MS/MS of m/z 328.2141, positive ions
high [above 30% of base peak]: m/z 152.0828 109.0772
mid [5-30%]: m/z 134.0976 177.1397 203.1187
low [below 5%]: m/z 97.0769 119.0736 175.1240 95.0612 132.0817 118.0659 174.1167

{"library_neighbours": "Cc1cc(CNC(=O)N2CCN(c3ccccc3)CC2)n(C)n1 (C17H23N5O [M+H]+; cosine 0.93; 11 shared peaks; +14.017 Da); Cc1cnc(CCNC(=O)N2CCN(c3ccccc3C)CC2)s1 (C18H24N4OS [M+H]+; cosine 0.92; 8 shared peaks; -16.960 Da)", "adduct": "[M+H]+", "formula": "C18H25N5O", "smiles": "Cc1cc(CNC(=O)N2CCN(c3ccccc3C)CC2)n(C)n1", "instrument": "Bruker timsTOF Pro 2", "collision_energy": "40 eV", "ccs": "189.9"}
